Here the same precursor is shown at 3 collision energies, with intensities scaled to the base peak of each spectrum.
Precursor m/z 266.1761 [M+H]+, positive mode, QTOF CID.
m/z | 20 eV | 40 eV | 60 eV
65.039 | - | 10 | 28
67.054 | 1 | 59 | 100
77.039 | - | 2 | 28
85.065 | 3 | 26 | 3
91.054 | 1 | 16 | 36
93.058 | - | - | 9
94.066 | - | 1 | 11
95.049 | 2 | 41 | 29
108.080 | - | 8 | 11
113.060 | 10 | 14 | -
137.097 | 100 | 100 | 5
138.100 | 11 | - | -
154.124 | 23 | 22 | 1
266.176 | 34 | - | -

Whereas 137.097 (C9H13O+) is the most intense fragment under gentle conditions, 67.054 (C5H7+) prevails under harsh ones.
Fragment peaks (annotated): 154.124 C9H16NO+; 137.097 C9H13O+; 113.060 C6H9O2+; 108.080 C7H10N+; 95.049 C6H7O+; 94.066 C6H8N+; 91.054 C7H7+; 85.065 C5H9O+. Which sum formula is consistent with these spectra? C15H23NO3. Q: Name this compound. 1-cyclopropyl-2-(oxane-3-carbonyl)-5-oxa-2-azaspiro[3.4]octane. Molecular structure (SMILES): O=C(C1CCCOC1)N1CC2(CCCO2)C1C1CC1.
